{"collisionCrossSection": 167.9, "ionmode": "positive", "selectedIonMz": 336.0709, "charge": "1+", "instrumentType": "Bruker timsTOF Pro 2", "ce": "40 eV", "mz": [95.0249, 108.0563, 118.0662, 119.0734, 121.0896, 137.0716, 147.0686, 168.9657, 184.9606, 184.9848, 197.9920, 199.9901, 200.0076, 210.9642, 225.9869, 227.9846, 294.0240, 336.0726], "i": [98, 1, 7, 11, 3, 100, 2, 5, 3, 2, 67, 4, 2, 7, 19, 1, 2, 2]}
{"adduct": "[M+H]+", "formula": "C15H18BrN3O", "smiles": "CCCn1cc(C(=O)N(C)c2ccc(Br)cc2C)cn1"}
